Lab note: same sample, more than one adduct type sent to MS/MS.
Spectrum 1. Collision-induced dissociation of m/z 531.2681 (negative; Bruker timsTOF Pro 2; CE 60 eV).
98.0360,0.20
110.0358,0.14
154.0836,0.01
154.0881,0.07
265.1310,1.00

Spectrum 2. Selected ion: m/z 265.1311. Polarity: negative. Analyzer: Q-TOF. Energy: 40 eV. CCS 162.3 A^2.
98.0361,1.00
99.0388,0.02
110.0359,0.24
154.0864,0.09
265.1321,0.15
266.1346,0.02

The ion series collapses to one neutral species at 266.1377 from 531.2681 as [2M-H]-; 266.1384 from 265.1311 as [M-H]-.
Q: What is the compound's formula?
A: C12H18N4O3
Q: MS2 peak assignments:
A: from the [2M-H]- precursor, 265.1310 C12H17N4O3-; 154.0881 C8H12NO2-; 110.0358 C4H4N3O-; 98.0360 C3H4N3O-
Q: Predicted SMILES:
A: C(CNC(=O)C1(C)CC2CCC1O2)c1n[nH]c(=O)[nH]1
